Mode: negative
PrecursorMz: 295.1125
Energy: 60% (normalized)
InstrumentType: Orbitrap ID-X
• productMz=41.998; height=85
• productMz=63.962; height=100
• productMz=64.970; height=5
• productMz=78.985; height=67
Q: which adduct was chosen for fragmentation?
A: [M-H]-
Q: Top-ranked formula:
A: C14H20N2O3S
Q: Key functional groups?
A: amide, sulfone, secondary amine, benzene ring
Q: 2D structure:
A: C1CS(=O)(=O)CCC1(NCc1cccc(C)c1)C(N)=O
